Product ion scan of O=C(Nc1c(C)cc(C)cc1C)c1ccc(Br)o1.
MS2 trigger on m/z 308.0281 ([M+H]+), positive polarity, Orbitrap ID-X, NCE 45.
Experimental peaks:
strong (>30%): 119.0852 [C9H11+] 134.0961 [C9H12N+] 172.9232 [C5H2BrO2+]
medium (5-30%): 91.0538 137.0958 162.0912 [C10H12NO+] 308.0289 [C14H15BrNO2+]
weak (<5%): 117.0694 [C9H9+] 172.1121 [C12H14N+]
